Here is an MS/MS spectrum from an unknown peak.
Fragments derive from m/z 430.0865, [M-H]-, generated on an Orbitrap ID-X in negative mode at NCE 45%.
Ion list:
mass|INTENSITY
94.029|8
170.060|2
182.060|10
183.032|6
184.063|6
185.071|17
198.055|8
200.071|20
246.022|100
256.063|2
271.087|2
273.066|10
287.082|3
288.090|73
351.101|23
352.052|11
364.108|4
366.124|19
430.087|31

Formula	C23H17N3O4S
Smiles	CN1C(=O)c2cccc3c(S(=O)(=O)Nc4ccc(Oc5ccncc5)cc4)ccc1c23
